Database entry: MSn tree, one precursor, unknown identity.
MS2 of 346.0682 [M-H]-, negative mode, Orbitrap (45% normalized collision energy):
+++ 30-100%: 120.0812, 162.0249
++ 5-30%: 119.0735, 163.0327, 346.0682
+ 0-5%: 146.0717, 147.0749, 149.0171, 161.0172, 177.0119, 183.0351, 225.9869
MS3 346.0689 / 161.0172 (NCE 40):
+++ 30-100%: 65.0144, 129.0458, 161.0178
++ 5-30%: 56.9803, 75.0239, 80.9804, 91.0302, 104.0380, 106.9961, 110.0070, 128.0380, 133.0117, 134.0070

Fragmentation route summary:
C16H16N3O2S2-, minus C8H11NO2S gives C8H5N2S-
1. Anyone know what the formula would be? C16H17N3O2S2
2. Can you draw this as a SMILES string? CCc1ccc(NS(=O)(=O)c2cc(-c3ccn[nH]3)sc2C)cc1
3. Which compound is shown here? N-(4-ethylphenyl)-2-methyl-5-(1H-pyrazol-5-yl)thiophene-3-sulfonamide
